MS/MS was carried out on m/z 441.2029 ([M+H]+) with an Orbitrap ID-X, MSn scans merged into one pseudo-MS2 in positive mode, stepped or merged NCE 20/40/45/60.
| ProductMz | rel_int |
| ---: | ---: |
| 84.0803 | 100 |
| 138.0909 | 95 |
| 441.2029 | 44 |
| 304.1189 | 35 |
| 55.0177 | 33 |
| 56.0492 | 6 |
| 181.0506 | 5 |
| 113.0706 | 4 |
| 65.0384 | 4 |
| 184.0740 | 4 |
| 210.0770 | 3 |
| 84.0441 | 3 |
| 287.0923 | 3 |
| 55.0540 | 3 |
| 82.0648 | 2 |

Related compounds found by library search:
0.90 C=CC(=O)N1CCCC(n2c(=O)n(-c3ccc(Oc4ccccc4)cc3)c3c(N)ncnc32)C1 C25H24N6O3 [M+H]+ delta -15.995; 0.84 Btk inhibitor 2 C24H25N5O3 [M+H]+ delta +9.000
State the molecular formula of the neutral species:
C25H24N6O2
Which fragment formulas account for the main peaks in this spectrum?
304.1189 C17H14N5O+, 138.0909 C8H12NO+, 84.0803 C5H10N+, 56.0492 C3H6N+, 55.0177 C3H3O+
Substructure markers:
84.0803 = tetrahydropyridinium (piperidine type)
What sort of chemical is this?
Diphenylethers
Top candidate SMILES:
C=CC(=O)N1CCCC(n2nc(-c3ccc(Oc4ccccc4)cc3)c3c(N)ncnc32)C1
Name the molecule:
Ibrutinib
